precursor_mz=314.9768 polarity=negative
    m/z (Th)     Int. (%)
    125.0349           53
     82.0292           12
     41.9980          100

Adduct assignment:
[M-H]-
Formulas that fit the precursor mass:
C12H10Cl2N2O2S (+0.2 ppm), C13H7F3O2S2 (+0.4 ppm), C9H13ClO6S2 (-0.4 ppm), C6H5ClF3N6O2P (-3.6 ppm); 44 CHNOPSFCl formulas within 5 ppm
Chemical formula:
C12H10Cl2N2O2S
Q: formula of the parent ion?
C12H9Cl2N2O2S-
Are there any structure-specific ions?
41.9980 = cyanate
Compound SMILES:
c1c(CSCc2ccc(Cl)c(Cl)c2)[nH]c(=O)[nH]c1=O
Instrument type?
Orbitrap ID-X
Which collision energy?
60% (normalized)
